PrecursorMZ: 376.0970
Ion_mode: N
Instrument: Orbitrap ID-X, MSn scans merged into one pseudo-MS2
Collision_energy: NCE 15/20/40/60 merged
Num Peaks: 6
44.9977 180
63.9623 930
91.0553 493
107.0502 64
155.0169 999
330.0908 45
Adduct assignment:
[M+HCOO]-
Which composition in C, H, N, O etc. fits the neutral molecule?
C16H17N3O3S
Name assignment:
1-[(4-methylphenyl)sulfonyl]-1,2,3,4-tetrahydro-2-quinoxalinecarboxamide
Top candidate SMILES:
Cc1ccc(S(=O)(=O)N2c3ccccc3NCC2C(N)=O)cc1
